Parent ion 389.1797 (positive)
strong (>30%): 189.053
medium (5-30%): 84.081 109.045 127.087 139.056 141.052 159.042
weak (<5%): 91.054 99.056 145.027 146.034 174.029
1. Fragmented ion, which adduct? [M+H]+
2. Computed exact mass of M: 388.1722
3. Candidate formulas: C17H23F3N4O3 (+0.5 ppm), C15H20F4N8 (-5.9 ppm), C21H34Cl2S (-8.8 ppm); 100 CHNOPSFCl formulas within 10 ppm
4. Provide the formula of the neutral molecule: C17H23F3N4O3
5. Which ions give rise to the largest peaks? 189.053 C9H8F3O+, 127.087 C6H11N2O+, 84.081 C5H10N+
6. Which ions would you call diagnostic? 91.054 = benzyl/tropylium, 84.081 = tetrahydropyridinium (piperidine type)
7. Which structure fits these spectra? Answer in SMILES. CNC(=O)NC1CCN(C(=O)NCc2ccc(OC)cc2C(F)(F)F)CC1
8. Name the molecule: N-{[4-methoxy-2-(trifluoromethyl)phenyl]methyl}-4-[(methylcarbamoyl)amino]piperidine-1-carboxamide
9. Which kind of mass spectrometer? Bruker timsTOF Pro 2
10. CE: 60 eV
11. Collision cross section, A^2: 186.4
